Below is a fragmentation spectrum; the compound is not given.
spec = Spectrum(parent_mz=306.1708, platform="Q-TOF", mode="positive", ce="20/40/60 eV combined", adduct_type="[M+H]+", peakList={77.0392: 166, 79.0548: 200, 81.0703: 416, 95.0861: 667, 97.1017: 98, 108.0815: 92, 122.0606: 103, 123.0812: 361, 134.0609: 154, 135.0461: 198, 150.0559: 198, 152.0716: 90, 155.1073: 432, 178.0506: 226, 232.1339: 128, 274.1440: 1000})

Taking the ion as [M+H]+, the neutral mass is 306.1708 - 1.0073 = 305.1635 Da.
Exam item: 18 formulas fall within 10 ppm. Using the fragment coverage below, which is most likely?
C10H23N7O2S +0.4 ppm, 92%
C17H23NO4 +2.7 ppm, 96%
C12H24ClN5O2 +5.5 ppm, 84%
C11H24N5O3P +6.1 ppm, 83%
C10H20FN7O3 +7.7 ppm, 87%
Best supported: C17H23NO4, mass error +2.7 ppm, RDBE 7.
With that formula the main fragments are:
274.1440 C16H20NO3+, loss of methanol (CH4O)
178.0506 C9H8NO3+, loss of C8H16O
155.1073 C9H15O2+, loss of C8H9NO2
123.0812 C8H11O+, loss of C9H13NO3
95.0861 C7H11+, loss of C10H13NO4
81.0703 C6H9+, loss of C11H15NO4
79.0548 C6H7+, loss of C11H17NO4
Fragment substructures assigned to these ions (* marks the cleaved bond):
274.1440 *C1CCCC(CC(=O)Nc2ccc(C(=O)O)c(C)c2)C1
178.0506 *C(=O)Nc1ccc(C(=O)O)c(C)c1
155.1073 *C(=O)CC1CCCC(OC)C1
123.0812 *C(=O)CC1CCCC(*)C1
We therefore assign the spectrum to COC1CCCC(CC(=O)Nc2ccc(C(=O)O)c(C)c2)C1, a compound of formula C17H23NO4.
Why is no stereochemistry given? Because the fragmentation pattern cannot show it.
